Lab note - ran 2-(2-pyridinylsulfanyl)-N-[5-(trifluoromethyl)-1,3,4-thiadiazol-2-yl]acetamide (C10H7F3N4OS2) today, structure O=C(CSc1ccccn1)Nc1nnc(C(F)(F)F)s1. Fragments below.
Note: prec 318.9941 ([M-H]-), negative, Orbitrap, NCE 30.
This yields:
57.9755	19
110.0071	3
167.9851	100
184.9463	20
192.0240	2
245.0120	71
318.9950	27
